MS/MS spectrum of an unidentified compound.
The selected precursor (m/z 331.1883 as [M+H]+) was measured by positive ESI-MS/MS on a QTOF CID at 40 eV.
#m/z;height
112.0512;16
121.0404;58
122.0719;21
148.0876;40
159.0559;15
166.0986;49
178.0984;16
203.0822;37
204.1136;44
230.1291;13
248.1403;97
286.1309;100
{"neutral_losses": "C2H7N (dimethylamine or ethylamine) to 286.1309", "formula": "C16H22N6O2", "smiles": "Cc1n[nH]c(C2CCC(CNc3ccc(C(=O)N(C)C)cn3)O2)n1"}
